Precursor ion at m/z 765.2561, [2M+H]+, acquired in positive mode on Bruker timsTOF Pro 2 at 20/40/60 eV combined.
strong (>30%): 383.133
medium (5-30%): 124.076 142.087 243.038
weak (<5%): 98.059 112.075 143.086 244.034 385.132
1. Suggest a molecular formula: C17H17F3N4O3
2. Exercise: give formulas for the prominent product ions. 383.133 C17H18F3N4O3+, 243.038 C10H6F3N2O2+, 124.076 C7H10NO+, 98.059 C5H8NO+
3. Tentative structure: O=C(c1ccc2[nH]c(=O)n(CC(F)(F)F)c2c1)N1CC(N2CCCC2=O)C1
4. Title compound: 6-[3-(2-oxopyrrolidin-1-yl)azetidine-1-carbonyl]-1-(2,2,2-trifluoroethyl)-2,3-dihydro-1H-1,3-benzodiazol-2-one
